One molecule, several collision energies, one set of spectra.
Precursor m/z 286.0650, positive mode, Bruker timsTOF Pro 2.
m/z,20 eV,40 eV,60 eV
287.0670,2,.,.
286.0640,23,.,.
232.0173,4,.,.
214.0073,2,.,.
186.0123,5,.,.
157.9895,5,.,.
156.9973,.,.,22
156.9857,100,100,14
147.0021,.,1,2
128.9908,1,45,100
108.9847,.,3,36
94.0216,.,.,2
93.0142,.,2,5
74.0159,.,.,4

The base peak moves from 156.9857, C7H3ClFO+, at the lowest energy to 128.9908, C6H3ClF+, at the highest.
{"adduct": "[M+H]+", "fragments": "156.9857 C7H3ClFO+, 128.9908 C6H3ClF+", "formula": "C13H13ClFNO3", "name": "2-[1-(4-chloro-3-fluorophenyl)-N-(cyclopropylmethyl)formamido]acetic acid", "smiles": "Fc1cc(C(=O)N(CC(=O)O)CC2CC2)ccc1Cl"}
